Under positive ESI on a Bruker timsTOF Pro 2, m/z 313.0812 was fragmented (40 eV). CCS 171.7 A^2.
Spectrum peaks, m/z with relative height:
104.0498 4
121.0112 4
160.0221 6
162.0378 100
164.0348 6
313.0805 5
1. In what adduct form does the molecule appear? [M+H]+
2. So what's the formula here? C17H13FN2OS
3. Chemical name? N-(5-fluoro-2-methylphenyl)-2-phenyl-1,3-thiazole-5-carboxamide
4. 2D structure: Cc1ccc(F)cc1NC(=O)c1cnc(-c2ccccc2)s1
